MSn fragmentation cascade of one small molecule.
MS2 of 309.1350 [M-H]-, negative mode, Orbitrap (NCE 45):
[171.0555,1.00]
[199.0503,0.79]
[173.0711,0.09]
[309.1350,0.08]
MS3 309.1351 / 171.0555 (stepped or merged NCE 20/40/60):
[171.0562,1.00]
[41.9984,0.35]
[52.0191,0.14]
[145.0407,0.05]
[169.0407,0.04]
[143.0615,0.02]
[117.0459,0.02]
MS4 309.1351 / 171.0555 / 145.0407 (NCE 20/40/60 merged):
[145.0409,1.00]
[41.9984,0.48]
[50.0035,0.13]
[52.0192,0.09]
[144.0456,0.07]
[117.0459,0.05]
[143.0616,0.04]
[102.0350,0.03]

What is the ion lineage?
C17H17N4O2-, minus C7H10N2O gives C10H7N2O-, minus C2H2 gives C8H5N2O-
- Predicted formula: C17H18N4O2
- 2D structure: c1(CCC(=O)NCc2cccn2C)nc(=O)c2ccccc2[nH]1
